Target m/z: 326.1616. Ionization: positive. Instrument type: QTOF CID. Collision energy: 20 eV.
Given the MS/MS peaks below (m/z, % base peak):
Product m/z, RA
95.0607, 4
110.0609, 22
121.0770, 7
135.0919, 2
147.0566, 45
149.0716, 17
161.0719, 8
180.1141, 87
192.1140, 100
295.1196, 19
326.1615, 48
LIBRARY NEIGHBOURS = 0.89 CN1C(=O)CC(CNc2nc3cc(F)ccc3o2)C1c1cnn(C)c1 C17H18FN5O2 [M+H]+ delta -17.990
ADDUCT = [M+H]+
FORMULA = C17H19N5O2
PRECURSOR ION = C17H20N5O2+
SMILES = CN1C(=O)CC(CNc2nc3ccccc3o2)C1c1cnn(C)c1
